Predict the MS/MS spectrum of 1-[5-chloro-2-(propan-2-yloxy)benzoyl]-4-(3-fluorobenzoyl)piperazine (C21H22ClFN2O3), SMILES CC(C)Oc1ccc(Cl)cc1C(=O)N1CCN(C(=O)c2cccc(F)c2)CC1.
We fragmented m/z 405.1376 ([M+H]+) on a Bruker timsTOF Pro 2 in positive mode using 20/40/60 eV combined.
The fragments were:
Product m/z = 75.0230, 95.0294, 98.9998, 123.0245, 126.9949, 154.9901, 166.0670, 179.0265, 197.0373, 209.1094, 363.0914, 405.1380
Abundance = 2, 26, 12, 100, 14, 99, 9, 9, 36, 81, 43, 8
CCS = 198.2
